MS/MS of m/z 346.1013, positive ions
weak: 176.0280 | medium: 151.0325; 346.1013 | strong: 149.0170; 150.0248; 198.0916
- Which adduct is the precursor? [M+H]+
- Which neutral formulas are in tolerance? C20H15N3OS (+1.3 ppm), C10H18F6NO3P (+3.4 ppm), C12H19F4N3S2 (-4.7 ppm), C14H18Cl2FN5 (+4.9 ppm); 45 CHNOPSFCl formulas within 5 ppm
- What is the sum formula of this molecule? C20H15N3OS
- SMILES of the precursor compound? C(=NNc1nc2ccccc2s1)c1cccc(Oc2ccccc2)c1
- MS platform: Orbitrap ID-X
- CE: NCE 30
